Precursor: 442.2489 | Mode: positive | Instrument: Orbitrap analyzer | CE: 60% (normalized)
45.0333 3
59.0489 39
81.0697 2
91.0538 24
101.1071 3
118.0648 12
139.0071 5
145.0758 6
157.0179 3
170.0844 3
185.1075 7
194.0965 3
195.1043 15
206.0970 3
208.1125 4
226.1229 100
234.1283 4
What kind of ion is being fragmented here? [M+H-H2O]+. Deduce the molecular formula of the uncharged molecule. C28H33N3O3. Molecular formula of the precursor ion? C28H32N3O2+. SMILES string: COCc1ccc(-c2ccc(N(CC(N)C(C)OC)C(=O)C3CC3c3ccccn3)cc2)cc1.
